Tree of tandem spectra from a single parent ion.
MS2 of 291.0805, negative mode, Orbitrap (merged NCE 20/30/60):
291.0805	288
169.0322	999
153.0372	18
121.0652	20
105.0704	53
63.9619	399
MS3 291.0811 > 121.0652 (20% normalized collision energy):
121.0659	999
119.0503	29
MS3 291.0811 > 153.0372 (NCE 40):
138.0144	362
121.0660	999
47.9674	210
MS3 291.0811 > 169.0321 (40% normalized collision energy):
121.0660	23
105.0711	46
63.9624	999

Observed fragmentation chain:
C14H15N2O3S- -(C6H6N2O2)-> C8H9OS-
C14H15N2O3S- -(C6H6N2O)-> C8H9O2S-
adduct: [M-H]-
formula: C14H16N2O3S
smiles: c1(C)cc(S(=O)(=O)Nc2nocc2C2CC2)ccc1C
